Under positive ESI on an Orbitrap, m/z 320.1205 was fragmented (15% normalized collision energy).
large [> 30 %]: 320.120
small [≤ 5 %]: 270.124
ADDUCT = [M+H]+
NEUTRAL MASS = 319.1132
PRECURSOR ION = C16H16F2N3O2+
FRAGMENTS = 270.124 C15H16N3O2+
FORMULA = C16H15F2N3O2
RDBE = 10
GROUPS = amide, pyridine, pyrrolidine
SMILES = O=C(c1ccc(OC(F)F)nc1)N1CCCC1c1ccncc1
